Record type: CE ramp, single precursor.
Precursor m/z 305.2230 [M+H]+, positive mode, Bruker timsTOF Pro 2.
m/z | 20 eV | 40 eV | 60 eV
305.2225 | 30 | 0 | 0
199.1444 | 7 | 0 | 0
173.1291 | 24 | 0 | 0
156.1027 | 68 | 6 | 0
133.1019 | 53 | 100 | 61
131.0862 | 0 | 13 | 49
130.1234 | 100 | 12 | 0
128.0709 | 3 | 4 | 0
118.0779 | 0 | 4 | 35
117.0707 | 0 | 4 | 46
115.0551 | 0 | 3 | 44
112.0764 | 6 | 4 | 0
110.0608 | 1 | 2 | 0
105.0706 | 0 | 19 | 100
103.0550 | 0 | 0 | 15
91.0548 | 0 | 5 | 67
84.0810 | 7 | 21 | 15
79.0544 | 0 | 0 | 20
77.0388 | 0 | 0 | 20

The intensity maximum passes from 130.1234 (C7H16NO+) at low energy to 105.0706 (C8H9+) at high energy.
fragments	173.1291 C8H17N2O2+; 156.1027 C8H14NO2+; 133.1019 C10H13+; 131.0862 C10H11+; 130.1234 C7H16NO+; 118.0779 C9H10+; 117.0707 C9H9+; 115.0551 C9H7+
formula	C18H28N2O2
name	N-[1-(2,5-dimethylphenyl)ethyl]-3-(ethoxymethyl)pyrrolidine-1-carboxamide
smiles	CCOCC1CCN(C(=O)NC(C)c2cc(C)ccc2C)C1
